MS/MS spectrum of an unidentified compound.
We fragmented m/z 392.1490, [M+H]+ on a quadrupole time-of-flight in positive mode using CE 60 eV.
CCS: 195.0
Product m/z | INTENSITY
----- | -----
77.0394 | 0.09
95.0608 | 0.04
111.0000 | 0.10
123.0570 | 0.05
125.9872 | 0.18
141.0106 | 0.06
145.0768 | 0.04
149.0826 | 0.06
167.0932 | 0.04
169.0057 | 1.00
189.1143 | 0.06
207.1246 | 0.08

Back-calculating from [M+H]+, 392.1490 - 1.0073 yields a neutral mass of 391.1417 Da.
For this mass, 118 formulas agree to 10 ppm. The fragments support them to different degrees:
C13H19F2N7O5 +0.4 ppm, 100%
C15H25N3O7S +1.0 ppm, 100%
C18H22ClN5O3 +1.6 ppm, 100%
C17H22N5O4P +2.0 ppm, 100%
C16H21N7O3S -2.4 ppm, 100%
Tied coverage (C18H22ClN5O3 / C13H19F2N7O5). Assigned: C18H22ClN5O3 | +1.6 ppm | RDBE 10
Working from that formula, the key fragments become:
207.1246 C10H15N4O+, loss of C8H8ClNO2
189.1143 C10H13N4+, loss of C8H10ClNO3
169.0057 C8H6ClO2+, loss of C10H17N5O
111.0000 C6H4Cl+, loss of C12H19N5O3
77.0394 C6H5+, loss of C12H18ClN5O3; phenyl
Hence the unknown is CNc1cc(N2CC(O)CC2CNC(=O)c2ccc(OC)cc2Cl)ncn1, corresponding to C18H22ClN5O3.
